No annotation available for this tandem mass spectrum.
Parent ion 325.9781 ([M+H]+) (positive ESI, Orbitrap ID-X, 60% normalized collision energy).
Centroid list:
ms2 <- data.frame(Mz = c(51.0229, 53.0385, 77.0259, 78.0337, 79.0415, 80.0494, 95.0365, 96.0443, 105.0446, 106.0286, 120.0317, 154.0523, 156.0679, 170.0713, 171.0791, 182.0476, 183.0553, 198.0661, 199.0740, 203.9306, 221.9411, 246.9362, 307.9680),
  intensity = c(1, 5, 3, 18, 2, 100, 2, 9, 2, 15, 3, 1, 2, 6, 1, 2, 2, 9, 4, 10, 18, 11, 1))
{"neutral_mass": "324.9712", "precursor_ion": "C11H9IN3O+", "formula": "C11H8IN3O", "smiles": "O=C(Nc1ccc(I)cn1)c1cccnc1"}
